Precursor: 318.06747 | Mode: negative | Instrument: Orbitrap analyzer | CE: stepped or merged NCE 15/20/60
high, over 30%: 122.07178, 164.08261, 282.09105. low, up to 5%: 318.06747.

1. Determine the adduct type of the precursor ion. [M+Cl]-
2. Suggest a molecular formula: C12H17N3O3S
3. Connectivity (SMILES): CC(=O)Nc1cc(C2CC2)nn1C1CCS(=O)(=O)C1
